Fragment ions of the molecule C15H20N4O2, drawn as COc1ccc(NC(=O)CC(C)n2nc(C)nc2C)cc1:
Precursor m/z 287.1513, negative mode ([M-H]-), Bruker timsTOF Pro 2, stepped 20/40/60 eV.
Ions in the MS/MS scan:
- [287.1524:0.17]
- [272.1286:0.16]
- [134.0257:0.13]
- [96.0569:1.00]
